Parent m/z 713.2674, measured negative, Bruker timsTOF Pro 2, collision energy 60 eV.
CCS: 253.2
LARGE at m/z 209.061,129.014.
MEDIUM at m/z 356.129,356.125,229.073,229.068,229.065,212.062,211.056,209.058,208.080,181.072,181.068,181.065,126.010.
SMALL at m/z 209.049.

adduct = [2M-H]-
formula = C17H21F2NO5
precursor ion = C34H41F4N2O10-
smiles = CC(C)C(Oc1ccc(F)cc1F)C(=O)N1CCOC(CC(=O)O)C1
